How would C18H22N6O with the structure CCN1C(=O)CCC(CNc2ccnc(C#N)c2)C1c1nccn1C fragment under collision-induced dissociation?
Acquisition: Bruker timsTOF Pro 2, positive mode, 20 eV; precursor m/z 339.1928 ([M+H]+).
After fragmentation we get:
strong (>30%): 208.145 [C11H18N3O+] 339.194 [C18H23N6O+]
medium (5-30%): 163.088 [C9H11N2O+] 220.146 [C12H18N3O+] 294.136 [C16H16N5O+]
weak (<5%): 83.061 [C4H7N2+] 126.092 [C7H12NO+] 132.057 [C7H6N3+]
